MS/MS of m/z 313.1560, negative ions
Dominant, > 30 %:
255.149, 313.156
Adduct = [M-H]-
Formula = C18H22N2O3
Groups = amide; methoxy; benzene ring; pyridine
Smiles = COc1ccc(NC(=O)COc2ccc(C(C)(C)C)cc2)cn1
Name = 2-(4-tert-butylphenoxy)-N-(6-methoxypyridin-3-yl)acetamide
Instrument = Orbitrap ID-X
Collision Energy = NCE 20
